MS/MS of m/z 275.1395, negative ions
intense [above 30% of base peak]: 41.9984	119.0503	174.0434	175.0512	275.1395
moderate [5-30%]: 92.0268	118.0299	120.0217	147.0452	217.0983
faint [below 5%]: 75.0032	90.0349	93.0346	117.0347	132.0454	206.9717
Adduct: [M-H]-
Candidate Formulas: C10H21ClN6O (+0.9 ppm), C9H21N6O2P (+1.5 ppm), C15H20N2O3 (-2.2 ppm), C8H17FN8O2 (+3.4 ppm); 8 CHNOPSFCl formulas within 5 ppm
Formula: C15H20N2O3
Fragments: 175.0512 C9H7N2O2-; 174.0434 C9H6N2O2-; 41.9984 CNO-
Diagnostic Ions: 41.9984 = cyanate
Rdbe: 7
Smiles: CC(C)(O)C(C)(C)NC(=O)Cc1noc2ccccc12
Instrument: Orbitrap ID-X, MSn scans merged into one pseudo-MS2
Collision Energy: NCE 20/40/45/60 merged
